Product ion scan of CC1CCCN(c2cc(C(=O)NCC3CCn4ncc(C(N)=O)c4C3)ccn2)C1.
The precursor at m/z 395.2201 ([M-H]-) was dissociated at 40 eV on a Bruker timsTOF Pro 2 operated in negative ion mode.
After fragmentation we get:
- dominant, >30%: 218.1287, 176.0826
- intermediate, 5-30%: 395.2188, 352.2120, 175.1263, 162.0674, 133.0779
- minor, <5%: 377.2126
